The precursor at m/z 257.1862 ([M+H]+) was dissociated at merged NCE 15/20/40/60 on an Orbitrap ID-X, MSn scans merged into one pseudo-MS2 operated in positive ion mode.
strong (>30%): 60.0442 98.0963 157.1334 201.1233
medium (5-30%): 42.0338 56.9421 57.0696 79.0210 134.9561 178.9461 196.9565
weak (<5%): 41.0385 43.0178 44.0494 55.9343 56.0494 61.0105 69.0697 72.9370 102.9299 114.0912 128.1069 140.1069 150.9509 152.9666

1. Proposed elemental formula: C13H24N2O3
2. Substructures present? primary amine, carbamate, piperidine
3. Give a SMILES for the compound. C1C(N)COC12CCN(C(=O)OC(C)(C)C)CC2
